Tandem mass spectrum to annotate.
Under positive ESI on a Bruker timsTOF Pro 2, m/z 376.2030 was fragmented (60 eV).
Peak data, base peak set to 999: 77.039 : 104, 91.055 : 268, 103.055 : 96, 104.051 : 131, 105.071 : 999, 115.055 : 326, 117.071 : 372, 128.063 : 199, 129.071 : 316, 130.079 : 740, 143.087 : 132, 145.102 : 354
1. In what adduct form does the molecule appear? [M+H]+
2. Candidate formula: C23H25N3O2
3. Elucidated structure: C1CC1C(C(=O)NCc1cc(=O)n(-c2ccccc2)n1C)c1ccc(C)cc1
